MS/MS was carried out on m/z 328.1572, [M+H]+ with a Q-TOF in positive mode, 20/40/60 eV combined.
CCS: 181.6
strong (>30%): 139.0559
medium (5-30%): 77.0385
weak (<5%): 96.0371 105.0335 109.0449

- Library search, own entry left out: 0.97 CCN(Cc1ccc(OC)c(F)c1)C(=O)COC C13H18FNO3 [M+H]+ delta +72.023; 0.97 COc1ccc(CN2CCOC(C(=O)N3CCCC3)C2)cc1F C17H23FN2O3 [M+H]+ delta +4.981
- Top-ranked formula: C17H18FN5O
- Precursor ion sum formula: C17H19FN5O+
- Canonical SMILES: COc1ccc(CN2CCN(c3nccnc3C#N)CC2)cc1F
